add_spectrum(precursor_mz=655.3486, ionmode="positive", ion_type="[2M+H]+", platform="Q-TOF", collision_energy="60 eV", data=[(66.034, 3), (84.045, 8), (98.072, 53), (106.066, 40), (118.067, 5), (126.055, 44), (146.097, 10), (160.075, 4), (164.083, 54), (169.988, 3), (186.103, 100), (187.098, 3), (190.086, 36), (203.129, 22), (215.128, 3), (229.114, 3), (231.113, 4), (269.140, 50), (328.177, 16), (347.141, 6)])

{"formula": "C17H21N5O2", "smiles": "O=C(NC(c1ccccc1)c1nnc(C)n1C)C1CN(C(C)=O)C1"}
